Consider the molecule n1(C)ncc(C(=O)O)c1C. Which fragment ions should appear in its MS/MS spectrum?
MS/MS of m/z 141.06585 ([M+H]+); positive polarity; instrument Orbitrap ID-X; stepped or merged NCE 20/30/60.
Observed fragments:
S, >30% at m/z 56.04926; 97.07574; 141.06560.
M, 5-30% at m/z 42.03370; 86.00361; 123.05501.
W, <5% at m/z 41.02589; 54.03361; 70.06483.
